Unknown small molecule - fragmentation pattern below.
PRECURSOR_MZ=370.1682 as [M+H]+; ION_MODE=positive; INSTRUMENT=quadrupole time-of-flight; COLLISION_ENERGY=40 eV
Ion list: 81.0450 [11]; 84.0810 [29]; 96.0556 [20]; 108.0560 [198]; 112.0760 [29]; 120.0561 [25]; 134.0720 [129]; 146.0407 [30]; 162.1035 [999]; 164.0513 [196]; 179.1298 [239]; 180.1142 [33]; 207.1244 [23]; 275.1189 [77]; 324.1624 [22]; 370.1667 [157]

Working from [M+H]+: M = 370.1682 - 1.0073 = 369.1609 Da.
Taking C19H20FN5O2 from the 60 candidates at 10 ppm (+2.2 ppm error, RDBE 12).
Annotated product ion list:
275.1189 C15H16FN2O2+, loss of C4H5N3
164.0513 C9H7FNO+, loss of C10H14N4O
108.0560 C5H6N3+, loss of C14H15FN2O2
Substructures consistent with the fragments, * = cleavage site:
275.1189 *CCCC(C*)NC(=O)C1CC(=O)Nc2cc(F)ccc21
164.0513 *C1CC(=O)Nc2cc(F)ccc21
Note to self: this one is O=C1CC(C(=O)NC2CCCN(c3cccnn3)C2)c2ccc(F)cc2N1, C19H20FN5O2.
